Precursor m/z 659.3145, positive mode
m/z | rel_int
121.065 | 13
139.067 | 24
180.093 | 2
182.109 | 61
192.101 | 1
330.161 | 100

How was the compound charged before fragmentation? [2M+H]+
Neutral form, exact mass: 329.1540
Neutral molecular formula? C18H20FN3O2
MS2 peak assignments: 330.161 C18H21FN3O2+, 182.109 C9H13FN3+, 139.067 C7H8FN2+
Which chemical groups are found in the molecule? amide, methoxy, benzene ring, pyridine, piperazine, aryl fluoride
Please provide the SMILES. COc1cccc(CC(=O)N2CCN(c3ncccc3F)CC2)c1
MS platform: Bruker timsTOF Pro 2
Energy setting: 20/40/60 eV combined
CCS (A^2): 250.4
